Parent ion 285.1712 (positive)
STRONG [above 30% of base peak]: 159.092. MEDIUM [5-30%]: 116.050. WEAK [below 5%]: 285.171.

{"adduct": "[M+H]+", "formula": "C16H20N4O", "rdbe": "9", "name": "4-({[(5-tert-butyl-1,3,4-oxadiazol-2-yl)methyl](methyl)amino}methyl)benzonitrile", "smiles": "CN(Cc1ccc(C#N)cc1)Cc1nnc(C(C)(C)C)o1", "instrument": "Bruker timsTOF Pro 2", "collision_energy": "20 eV", "ccs": "178.6"}
